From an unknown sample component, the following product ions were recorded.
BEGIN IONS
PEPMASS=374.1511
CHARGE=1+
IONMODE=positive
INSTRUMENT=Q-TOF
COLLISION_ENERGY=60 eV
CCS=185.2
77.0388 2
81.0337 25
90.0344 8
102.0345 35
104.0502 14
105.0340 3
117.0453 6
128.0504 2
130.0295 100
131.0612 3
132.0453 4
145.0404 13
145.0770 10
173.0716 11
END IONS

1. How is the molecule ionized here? [M+H]+
2. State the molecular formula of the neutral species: C22H19N3O3
3. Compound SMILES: CCn1nc(C(=O)N(Cc2ccco2)c2ccccc2)c2ccccc2c1=O
4. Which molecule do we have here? 3-ethyl-N-[(furan-2-yl)methyl]-4-oxo-N-phenyl-3,4-dihydrophthalazine-1-carboxamide
